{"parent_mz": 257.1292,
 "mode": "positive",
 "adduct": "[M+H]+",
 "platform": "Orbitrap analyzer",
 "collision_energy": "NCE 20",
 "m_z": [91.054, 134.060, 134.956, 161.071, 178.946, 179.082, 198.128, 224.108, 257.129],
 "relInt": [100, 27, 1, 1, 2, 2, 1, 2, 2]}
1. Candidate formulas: C8H16N8S (+0.2 ppm), C15H16N2O2 (+2.9 ppm), C14H21ClO2 (-4.2 ppm); 9 CHNOPSFCl formulas within 5 ppm
2. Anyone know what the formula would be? C15H16N2O2
3. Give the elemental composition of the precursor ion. C15H17N2O2+
4. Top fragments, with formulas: 134.060 C8H8NO+; 91.054 C7H7+
5. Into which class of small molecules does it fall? Phenylmethylamines
6. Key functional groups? amide; aniline nitrogen; benzene ring
7. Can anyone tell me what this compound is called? TH34
8. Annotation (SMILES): Cc1ccc(C(=O)NO)cc1NCc1ccccc1
